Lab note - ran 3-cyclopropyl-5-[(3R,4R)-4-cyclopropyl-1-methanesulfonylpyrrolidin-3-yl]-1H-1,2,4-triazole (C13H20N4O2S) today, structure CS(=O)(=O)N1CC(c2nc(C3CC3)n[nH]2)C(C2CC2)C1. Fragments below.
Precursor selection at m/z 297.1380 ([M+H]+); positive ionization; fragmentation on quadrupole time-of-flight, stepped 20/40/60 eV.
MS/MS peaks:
# MZ	RA	Ion
110.0716	43	C5H8N3+
123.0793	31
136.0874	61	C7H10N3+
148.0874	56	C8H10N3+
160.0874	42	C9H10N3+
174.1030	59	C10H12N3+
175.0982	30	C9H11N4+
176.1185	69	C10H14N3+
189.1139	318	C10H13N4+
190.1345	159	C11H16N3+
203.1301	54	C11H15N4+
217.1454	32	C12H17N4+
218.1531	114	C12H18N4+
297.1385	999	C13H21N4O2S+
CCS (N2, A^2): 166.4
